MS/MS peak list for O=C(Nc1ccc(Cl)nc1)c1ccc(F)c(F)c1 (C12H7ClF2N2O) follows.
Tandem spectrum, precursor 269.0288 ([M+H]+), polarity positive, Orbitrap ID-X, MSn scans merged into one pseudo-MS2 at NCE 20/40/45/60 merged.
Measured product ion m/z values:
63.0229 : 78 C5H3+,
83.0291 : 10,
111.0239 : 12,
111.0552 : 13,
129.0213 : 31 C5H6ClN2+,
130.0053 : 78,
131.0300 : 13,
141.0145 : 100 C7H3F2O+,
141.0257 : 64,
233.0523 : 29 C12H7F2N2O+,
269.0289 : 85 C12H8ClF2N2O+
